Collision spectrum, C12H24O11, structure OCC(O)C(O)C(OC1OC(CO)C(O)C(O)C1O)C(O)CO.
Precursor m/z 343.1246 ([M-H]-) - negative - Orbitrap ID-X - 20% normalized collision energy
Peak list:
tall (>30%): 59.0133 [C2H3O2-] 71.0133 [C3H3O2-] 89.0238 [C3H5O3-] 101.0238 [C4H5O3-] 113.0238 [C5H5O3-] 119.0343 [C4H7O4-] 179.0551 [C6H11O6-] 343.1233 [C12H23O11-]
